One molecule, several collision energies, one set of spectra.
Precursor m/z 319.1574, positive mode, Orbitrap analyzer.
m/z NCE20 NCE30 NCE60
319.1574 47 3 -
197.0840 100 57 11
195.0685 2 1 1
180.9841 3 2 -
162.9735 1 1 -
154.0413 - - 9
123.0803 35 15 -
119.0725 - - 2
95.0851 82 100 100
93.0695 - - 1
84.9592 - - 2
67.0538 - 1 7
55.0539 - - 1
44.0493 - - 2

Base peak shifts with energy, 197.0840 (C10H14ClN2+) first, then 95.0851 (C7H11+) at the top of the ramp.
Ion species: [M+H]+
Main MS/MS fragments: 197.0840 C10H14ClN2+, 123.0803 C8H11O+, 95.0851 C7H11+
Top-ranked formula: C18H23ClN2O
Best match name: 1-(bicyclo[2.2.1]hept-2-ylcarbonyl)-4-(3-chlorophenyl)piperazine
Give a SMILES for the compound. O=C(C1CC2CCC1C2)N1CCN(c2cccc(Cl)c2)CC1
